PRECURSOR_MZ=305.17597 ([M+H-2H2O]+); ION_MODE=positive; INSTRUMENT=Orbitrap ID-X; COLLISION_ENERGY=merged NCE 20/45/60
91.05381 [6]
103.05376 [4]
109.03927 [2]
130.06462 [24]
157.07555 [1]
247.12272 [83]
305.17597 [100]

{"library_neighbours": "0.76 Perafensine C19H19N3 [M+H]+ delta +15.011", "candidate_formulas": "C19H24N4O2 (-0.3 ppm), C9H22F2N10O2 (+0.9 ppm), C11H28N6O4S (+1.6 ppm), C14H25ClN8 (+2.2 ppm), C14H24F4N4O (+3.5 ppm); 18 CHNOPSFCl formulas within 5 ppm", "formula": "C19H24N4O2", "smiles": "O=C(NCC1CCCO1)N1CCC(c2ccc3cccnc3n2)CC1"}
